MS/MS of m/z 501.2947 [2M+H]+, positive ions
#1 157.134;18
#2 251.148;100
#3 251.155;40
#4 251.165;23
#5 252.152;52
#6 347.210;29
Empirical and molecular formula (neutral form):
C12H18N4O2
Deduced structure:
CC(=O)N1CCC(CNC(=O)c2cn[nH]c2)CC1
Which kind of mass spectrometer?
Bruker timsTOF Pro 2
Energy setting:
20 eV
Collision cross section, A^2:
220.1
